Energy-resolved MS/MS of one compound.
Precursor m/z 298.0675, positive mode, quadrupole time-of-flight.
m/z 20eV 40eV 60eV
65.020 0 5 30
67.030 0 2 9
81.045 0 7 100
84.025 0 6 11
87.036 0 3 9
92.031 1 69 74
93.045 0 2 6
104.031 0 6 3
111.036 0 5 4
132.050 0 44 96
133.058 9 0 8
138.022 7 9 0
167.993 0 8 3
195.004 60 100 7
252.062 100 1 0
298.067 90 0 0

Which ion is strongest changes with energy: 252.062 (C8H12F2N3O2S+) at the low end, 81.045 (C4H5N2+) at the high end.
adduct: [M+H]+
formula: C9H13F2N3O4S
smiles: CC(C(=O)O)N(C)S(=O)(=O)c1cnn(CC(F)F)c1
name: 2-[N-methyl-1-(2,2-difluoroethyl)-1H-pyrazole-4-sulfonamido]propanoic acid
